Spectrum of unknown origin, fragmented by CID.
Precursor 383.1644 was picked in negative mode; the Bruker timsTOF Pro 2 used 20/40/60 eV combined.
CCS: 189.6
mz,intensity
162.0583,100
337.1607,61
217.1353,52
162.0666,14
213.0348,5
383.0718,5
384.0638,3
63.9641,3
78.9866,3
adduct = [M+HCOO]-
precursor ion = C18H27N2O5S-
neutral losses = CH2O2 (formic acid from the adduct) to 337.1607
formula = C17H26N2O3S
rdbe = 6
groups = urea; benzene ring
smiles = CC1C(C)S(=O)(=O)CCN1C(=O)NCCc1cc(C)cc(C)c1
